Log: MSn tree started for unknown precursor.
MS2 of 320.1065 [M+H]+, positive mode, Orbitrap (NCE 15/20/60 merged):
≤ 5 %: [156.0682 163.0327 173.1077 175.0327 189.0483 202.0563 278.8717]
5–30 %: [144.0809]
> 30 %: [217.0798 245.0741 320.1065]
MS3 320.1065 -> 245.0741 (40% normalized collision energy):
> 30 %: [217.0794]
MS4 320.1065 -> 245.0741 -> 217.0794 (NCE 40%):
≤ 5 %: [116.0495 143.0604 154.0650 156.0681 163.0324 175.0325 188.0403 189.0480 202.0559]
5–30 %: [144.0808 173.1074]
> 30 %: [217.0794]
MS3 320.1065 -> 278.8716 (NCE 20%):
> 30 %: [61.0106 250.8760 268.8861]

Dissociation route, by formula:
C15H18N3O3S+ -(C2H5NO2)-> C13H13N2OS+ -(CO)-> C12H13N2S+
FORMULA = C15H17N3O3S
SMILES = N#Cc1cc2c(nc1SCC(=O)NCC(=O)O)CCCCC2
NAME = ({[(3-cyano-6,7,8,9-tetrahydro-5H-cyclohepta[b]pyridin-2-yl)sulfanyl]acetyl}amino)acetic acid
